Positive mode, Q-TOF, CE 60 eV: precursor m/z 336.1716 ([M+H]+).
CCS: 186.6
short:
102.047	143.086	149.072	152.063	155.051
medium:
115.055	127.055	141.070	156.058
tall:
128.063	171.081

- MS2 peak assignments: 171.081 C12H11O+, 149.072 C8H9N2O+, 141.070 C11H9+, 128.063 C10H8+, 127.055 C10H7+, 115.055 C9H7+
- How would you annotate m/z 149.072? C8H9N2O+
- From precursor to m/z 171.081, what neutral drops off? C8H11N3O
- Top-ranked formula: C20H21N3O2
- Structure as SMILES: COc1cc(CNC(=O)c2cc3n(n2)CCCC3)cc2ccccc12
